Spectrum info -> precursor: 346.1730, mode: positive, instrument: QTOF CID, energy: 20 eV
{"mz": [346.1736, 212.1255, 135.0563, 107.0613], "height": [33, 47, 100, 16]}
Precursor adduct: [M+H]+. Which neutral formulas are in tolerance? C19H21F2N3O (+1.3 ppm), C15H28N3O2PS (+5.0 ppm), C19H24FN3S (-5.1 ppm), C14H24FN5O2S (+6.5 ppm); 46 CHNOPSFCl formulas within 10 ppm. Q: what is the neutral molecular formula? C19H21F2N3O. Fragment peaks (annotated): 212.1255 C12H16F2N+; 135.0563 C7H7N2O+. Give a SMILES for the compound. O=C(CCc1ccncn1)N1CCC(Cc2ccc(F)c(F)c2)CC1.
